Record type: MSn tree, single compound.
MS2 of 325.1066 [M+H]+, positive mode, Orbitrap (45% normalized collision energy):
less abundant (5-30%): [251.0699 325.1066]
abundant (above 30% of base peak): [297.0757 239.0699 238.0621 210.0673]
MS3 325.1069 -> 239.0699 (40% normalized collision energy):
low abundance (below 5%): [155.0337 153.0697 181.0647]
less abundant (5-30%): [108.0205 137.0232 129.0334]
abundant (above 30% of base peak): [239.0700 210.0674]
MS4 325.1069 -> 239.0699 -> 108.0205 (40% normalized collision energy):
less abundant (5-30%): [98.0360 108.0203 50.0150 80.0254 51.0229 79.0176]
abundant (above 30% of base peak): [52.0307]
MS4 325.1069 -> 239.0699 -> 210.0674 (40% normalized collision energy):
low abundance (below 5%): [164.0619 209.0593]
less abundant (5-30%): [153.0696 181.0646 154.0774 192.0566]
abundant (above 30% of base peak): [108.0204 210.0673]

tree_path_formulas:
C19H17O5+ -(C4H6O2)-> C15H11O3+ -(CHO)-> C14H10O2+
Q: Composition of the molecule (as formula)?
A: C19H16O5
Q: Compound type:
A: Flavones
Q: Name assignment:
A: Efloxate
Q: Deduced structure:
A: CCOC(=O)COc1ccc2c(=O)cc(-c3ccccc3)oc2c1
